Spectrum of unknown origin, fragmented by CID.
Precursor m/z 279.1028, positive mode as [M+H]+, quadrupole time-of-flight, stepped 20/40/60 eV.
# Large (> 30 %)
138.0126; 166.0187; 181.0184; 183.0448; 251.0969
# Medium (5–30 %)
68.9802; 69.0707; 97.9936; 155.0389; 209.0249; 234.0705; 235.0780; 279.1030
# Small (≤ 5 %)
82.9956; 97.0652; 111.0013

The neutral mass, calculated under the [M+H]+ assumption, is 279.1028 - 1.0073 = 278.0955 Da.
Q: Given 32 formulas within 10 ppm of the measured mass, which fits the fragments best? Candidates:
C6H17F2N4O4P -0.1 ppm, 61%
C11H20ClN2O2P +1.6 ppm, 62%
C11H14N6OS +2.0 ppm, 79%
The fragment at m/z 82.9956 argues against C11H20ClN2O2P, since only C11H14N6OS gives a fit, namely C4H3S+.
Note: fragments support C11H14N6OS best. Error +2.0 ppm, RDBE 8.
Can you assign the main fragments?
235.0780 C9H11N6S+, loss of C2H4O
209.0249 C6H5N6OS+, loss of C5H10
183.0448 C5H7N6S+, loss of C6H8O
166.0187 C5H4N5S+, loss of C6H11NO
111.0013 C4H3N2S+, loss of C7H12N4O
97.0652 C6H9O+, loss of C5H6N6S
82.9956 C4H3S+, loss of C7H12N6O
69.0707 C5H9+, loss of C6H6N6OS
68.9802 C3HS+, loss of C8H14N6O
Pieces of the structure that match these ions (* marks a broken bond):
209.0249 *C(=O)NCc1nc(-c2nn[nH]n2)cs1
183.0448 *NCc1nc(-c2nn[nH]n2)cs1
166.0187 *Cc1nc(-c2nn[nH]n2)cs1
111.0013 *NCc1nc(*)cs1
Structure: CC(C(=O)NCc1nc(-c2nn[nH]n2)cs1)C1CC1 (C11H14N6OS).
